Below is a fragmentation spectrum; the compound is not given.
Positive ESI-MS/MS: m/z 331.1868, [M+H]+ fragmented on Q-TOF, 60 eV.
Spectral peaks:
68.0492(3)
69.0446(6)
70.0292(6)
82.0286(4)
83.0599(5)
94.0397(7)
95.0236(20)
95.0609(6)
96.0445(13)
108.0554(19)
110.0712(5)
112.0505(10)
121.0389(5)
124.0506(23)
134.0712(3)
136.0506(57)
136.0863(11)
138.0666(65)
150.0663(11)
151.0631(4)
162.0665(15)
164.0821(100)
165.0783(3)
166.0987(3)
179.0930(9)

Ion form [M+H]+; neutral M computed as 331.1868 - 1.0073 = 330.1795.
Accurate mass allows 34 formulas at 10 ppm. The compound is C16H22N6O2 (-2.7 ppm, 9 rings plus double bonds).
So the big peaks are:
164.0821 C8H10N3O+, loss of C8H13N3O
162.0665 C8H8N3O+, loss of C8H15N3O
138.0666 C6H8N3O+, loss of C10H15N3O
136.0506 C6H6N3O+, loss of C10H17N3O
124.0506 C5H6N3O+, loss of C11H17N3O
108.0554 C5H6N3+, loss of C11H17N3O2
95.0236 C4H3N2O+, loss of C12H20N4O
Fragment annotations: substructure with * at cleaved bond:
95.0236 *Oc1ccnc(*)n1
So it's CCOc1ccnc(N2CCN(C(=O)C(C)n3ccnc3)CC2)n1, which fits C16H22N6O2.
Other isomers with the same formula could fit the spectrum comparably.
